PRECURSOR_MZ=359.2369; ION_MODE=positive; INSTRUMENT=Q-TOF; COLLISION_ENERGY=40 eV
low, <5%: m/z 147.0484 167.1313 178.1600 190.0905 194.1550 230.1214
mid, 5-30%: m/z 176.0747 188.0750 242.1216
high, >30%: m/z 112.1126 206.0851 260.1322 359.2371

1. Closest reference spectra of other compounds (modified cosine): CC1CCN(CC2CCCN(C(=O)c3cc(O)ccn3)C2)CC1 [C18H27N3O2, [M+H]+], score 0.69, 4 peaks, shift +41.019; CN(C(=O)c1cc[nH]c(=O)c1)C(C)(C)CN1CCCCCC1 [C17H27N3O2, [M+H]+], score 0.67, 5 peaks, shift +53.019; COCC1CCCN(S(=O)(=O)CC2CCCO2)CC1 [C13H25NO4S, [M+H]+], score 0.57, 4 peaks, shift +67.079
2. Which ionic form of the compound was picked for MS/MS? [M+H]+
3. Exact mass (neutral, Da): 358.2290
4. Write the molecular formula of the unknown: C18H34N2O3S
5. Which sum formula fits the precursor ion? C18H35N2O3S+
6. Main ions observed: 260.1322 C12H22NO3S+; 206.0851 C8H16NO3S+; 188.0750 C8H14NO2S+; 176.0747 C7H14NO2S+; 112.1126 C7H14N+
7. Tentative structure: O=S1(=O)CCC(O)(CN2CCCC(CN3CCCCCC3)C2)CC1
8. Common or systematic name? 4-({3-[(azepan-1-yl)methyl]piperidin-1-yl}methyl)-4-hydroxy-1lambda6-thiane-1,1-dione
